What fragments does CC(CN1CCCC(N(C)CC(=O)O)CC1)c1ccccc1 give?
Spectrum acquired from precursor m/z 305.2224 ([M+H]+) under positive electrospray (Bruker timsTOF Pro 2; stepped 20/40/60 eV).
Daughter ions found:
**Weak [0-5%]** 98.0972 142.0866 162.1285 188.1437
**Medium [5-30%]** 119.0866
**Strong [30-100%]** 91.0553 216.1755 305.2234
